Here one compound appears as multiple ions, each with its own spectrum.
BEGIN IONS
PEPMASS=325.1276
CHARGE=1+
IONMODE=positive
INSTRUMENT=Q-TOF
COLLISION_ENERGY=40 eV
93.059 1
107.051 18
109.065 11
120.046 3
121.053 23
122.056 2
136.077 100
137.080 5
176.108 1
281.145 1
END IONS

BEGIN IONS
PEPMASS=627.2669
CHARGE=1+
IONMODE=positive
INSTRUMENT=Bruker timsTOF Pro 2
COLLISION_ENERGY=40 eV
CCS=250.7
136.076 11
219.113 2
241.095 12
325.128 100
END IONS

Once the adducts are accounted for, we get 302.1384 from 325.1276 as [M+Na]+; 302.1388 from 627.2669 as [2M+Na]+.
Proposed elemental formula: C15H18N4O3. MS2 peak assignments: from the [2M+Na]+ precursor, 325.128 C15H18N4NaO3+; 241.095 C12H14N2NaO2+; 136.076 C8H10NO+. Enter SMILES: COc1ccccc1C(NC(=O)NC1CC1)c1noc(C)n1. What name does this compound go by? 3-cyclopropyl-1-[(2-methoxyphenyl)(5-methyl-1,2,4-oxadiazol-3-yl)methyl]urea.
